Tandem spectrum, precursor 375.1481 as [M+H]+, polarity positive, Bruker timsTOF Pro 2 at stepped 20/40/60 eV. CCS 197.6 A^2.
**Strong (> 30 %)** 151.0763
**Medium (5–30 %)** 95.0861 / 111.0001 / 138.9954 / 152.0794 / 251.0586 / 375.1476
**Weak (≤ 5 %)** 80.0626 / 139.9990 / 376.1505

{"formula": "C20H23ClN2O3", "smiles": "CCc1cc(C(=O)N2CCN(C(=O)c3cccc(Cl)c3)CC2)oc1CC"}
